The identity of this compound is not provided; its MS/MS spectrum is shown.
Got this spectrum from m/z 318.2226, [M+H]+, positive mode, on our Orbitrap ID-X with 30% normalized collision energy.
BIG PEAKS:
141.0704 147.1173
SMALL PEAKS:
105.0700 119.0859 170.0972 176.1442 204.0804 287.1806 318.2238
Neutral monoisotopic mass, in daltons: 317.2143. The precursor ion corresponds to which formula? C23H28N+. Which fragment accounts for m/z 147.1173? C11H15+. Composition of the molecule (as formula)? C23H27N. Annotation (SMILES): CN(Cc1ccc(C(C)(C)C)cc1)Cc1cccc2ccccc12. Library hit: butenafine.
